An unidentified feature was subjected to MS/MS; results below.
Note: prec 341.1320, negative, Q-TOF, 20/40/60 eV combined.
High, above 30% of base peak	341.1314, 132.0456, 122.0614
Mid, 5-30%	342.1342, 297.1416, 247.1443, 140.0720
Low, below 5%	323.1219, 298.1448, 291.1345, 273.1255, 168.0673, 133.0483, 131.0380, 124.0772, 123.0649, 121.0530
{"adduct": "[M-H]-", "formula": "C16H20F2N2O4", "smiles": "Cc1ccc(OC(F)F)c(NC(=O)CN2CCCC(C(=O)O)C2)c1", "name": "1-({[2-(difluoromethoxy)-5-methylphenyl]carbamoyl}methyl)piperidine-3-carboxylic acid"}
